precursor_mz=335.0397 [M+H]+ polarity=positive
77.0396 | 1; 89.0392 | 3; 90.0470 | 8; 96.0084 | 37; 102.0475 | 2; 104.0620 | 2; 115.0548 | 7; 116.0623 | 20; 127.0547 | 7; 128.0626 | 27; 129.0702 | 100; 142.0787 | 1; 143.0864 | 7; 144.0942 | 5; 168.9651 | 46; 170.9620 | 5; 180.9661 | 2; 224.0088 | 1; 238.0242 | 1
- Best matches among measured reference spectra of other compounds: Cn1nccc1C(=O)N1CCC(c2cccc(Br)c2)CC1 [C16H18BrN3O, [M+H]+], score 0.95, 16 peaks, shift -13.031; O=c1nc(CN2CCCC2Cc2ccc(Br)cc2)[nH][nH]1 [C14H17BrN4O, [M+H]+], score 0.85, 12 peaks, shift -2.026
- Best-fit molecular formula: C15H15BrN2O2
- SMILES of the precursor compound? O=C(c1ccon1)N1CCC(c2ccc(Br)cc2)CC1
- What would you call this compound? 4-(4-bromophenyl)-1-(1,2-oxazole-3-carbonyl)piperidine
- MS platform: Bruker timsTOF Pro 2
- Energy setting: 60 eV
- CCS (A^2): 172.9
